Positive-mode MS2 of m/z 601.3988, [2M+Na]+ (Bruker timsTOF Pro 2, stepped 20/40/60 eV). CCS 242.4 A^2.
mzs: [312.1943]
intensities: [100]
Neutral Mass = 289.2042
Formula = C18H27NO2
Fragments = 312.1943 C18H27NNaO2+
